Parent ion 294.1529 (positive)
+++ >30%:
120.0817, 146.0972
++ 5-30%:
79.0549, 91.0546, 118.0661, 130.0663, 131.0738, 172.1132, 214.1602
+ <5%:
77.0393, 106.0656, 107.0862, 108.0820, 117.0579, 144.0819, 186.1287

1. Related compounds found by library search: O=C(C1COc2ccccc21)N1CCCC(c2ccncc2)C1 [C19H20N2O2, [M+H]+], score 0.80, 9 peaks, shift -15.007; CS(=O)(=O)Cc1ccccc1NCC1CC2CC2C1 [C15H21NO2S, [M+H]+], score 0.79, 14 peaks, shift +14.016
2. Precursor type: [M+H]+
3. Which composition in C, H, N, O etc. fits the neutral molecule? C16H23NO2S
4. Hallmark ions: 91.0546 = benzyl/tropylium
5. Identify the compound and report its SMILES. CS(=O)(=O)Cc1ccccc1NCC1CCC2CC2C1
6. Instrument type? Bruker timsTOF Pro 2
7. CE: 40 eV
8. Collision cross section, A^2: 170.4
